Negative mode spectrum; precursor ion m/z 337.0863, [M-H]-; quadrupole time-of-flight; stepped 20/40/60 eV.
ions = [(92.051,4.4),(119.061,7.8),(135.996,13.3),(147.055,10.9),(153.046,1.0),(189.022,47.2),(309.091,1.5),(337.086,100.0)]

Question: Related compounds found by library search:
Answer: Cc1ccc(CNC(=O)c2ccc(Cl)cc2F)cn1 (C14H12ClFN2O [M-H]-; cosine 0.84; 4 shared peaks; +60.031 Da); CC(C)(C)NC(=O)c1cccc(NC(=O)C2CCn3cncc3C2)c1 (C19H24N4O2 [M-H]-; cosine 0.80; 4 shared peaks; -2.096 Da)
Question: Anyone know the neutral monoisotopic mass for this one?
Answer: 338.0934
Question: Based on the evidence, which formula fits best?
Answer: C18H15ClN4O
Question: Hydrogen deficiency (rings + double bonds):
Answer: 13
Question: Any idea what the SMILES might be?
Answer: Cc1cncc(CNC(=O)c2ccnc(-c3ccc(Cl)cc3)n2)c1
Question: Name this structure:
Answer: 2-(4-chlorophenyl)-N-[(5-methylpyridin-3-yl)methyl]pyrimidine-4-carboxamide
